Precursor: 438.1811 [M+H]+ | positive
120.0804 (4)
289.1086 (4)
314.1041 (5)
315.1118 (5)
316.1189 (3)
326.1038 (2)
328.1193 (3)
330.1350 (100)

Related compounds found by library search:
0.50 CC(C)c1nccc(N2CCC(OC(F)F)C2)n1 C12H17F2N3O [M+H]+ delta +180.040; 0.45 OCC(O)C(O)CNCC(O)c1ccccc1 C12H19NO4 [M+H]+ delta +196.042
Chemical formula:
C22H24ClN7O
Fragment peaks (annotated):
330.1350 C19H16N5O+; 314.1041 C18H12N5O+; 289.1086 C17H13N4O+; 120.0804 C8H10N+
Anyone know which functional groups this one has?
amide; secondary amine; aniline nitrogen; benzene ring; piperazine; pyrimidine; aryl chloride
Suggested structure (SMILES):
CNC(=O)c1ccccc1Nc1nc(Nc2ccc(N3CCNCC3)cc2)ncc1Cl
Instrument:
Orbitrap ID-X
Energy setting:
NCE 60
